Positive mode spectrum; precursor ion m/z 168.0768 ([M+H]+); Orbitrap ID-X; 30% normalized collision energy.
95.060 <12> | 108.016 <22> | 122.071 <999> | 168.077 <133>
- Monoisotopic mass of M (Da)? 167.0695
- Which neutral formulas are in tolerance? C7H9N3O2 (+0.3 ppm)
- What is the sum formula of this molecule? C7H9N3O2
- Which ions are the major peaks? 122.071 C6H8N3+
- Putative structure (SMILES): Cc1cc(NCC(=O)O)ncn1
